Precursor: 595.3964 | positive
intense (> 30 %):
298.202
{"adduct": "[2M+H]+", "formula": "C16H27NO4", "instrument": "Bruker timsTOF Pro 2", "collision_energy": "20 eV", "ccs": "257.1"}
